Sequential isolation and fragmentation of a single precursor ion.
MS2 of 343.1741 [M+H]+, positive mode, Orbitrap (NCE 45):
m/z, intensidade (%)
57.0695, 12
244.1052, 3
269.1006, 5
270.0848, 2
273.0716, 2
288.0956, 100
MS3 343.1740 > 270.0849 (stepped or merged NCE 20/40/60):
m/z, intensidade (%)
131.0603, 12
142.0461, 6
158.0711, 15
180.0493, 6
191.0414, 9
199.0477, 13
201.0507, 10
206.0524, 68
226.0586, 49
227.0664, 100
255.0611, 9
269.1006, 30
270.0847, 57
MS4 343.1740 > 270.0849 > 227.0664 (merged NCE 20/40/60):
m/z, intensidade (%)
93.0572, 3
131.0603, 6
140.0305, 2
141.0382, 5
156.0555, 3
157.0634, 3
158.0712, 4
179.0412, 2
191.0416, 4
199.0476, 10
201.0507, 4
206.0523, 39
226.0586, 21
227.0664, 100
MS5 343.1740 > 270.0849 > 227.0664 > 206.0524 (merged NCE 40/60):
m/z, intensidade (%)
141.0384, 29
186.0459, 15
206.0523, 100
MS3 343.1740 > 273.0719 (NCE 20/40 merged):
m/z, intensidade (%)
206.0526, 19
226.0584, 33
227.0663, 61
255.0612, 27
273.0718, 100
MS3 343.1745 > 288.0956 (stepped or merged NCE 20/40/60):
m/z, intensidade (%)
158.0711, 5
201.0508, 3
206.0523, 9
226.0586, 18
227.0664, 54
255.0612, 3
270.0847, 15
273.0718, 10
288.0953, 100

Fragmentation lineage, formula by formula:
C16H22F3N4O+ -(C4H11N)-> C12H11F3N3O+ -(C2H3O)-> C10H8F3N3+ -(FH2)-> C10H6F2N3+
C16H22F3N4O+ -(CH10FN)-> C15H12F2N3O+
{"formula": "C16H21F3N4O", "smiles": "CC(C)CNC(=O)c1cc2nc(C(C)(C)C)cc(C(F)(F)F)n2n1"}
